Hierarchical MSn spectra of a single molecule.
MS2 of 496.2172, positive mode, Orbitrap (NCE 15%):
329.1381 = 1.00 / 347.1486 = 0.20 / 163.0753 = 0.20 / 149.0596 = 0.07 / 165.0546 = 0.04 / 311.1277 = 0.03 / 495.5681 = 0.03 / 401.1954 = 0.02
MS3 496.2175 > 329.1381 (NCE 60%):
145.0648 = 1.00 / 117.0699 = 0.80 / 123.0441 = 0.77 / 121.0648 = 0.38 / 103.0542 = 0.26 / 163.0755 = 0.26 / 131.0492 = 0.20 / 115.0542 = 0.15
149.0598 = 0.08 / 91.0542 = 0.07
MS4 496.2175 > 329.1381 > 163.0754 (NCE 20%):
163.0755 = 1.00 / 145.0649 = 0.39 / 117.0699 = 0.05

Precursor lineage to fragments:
C24H34NO10+ -(C5H13NO5)-> C19H21O5+ -(C9H10O3)-> C10H11O2+
Adduct	[M+NH4]+
Formula	C24H30O10
Class	Diarylheptanoids / Linear diarylheptanoids
Np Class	Shikimates and Phenylpropanoids > Diarylheptanoids > Linear diarylheptanoids
Smiles	O=C(CCc1ccc(O)c(O)c1)CC(CCc1ccc(O)c(O)c1)OC1OCC(O)C(O)C1O
Name	Oregonin
Main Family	Betulaceae
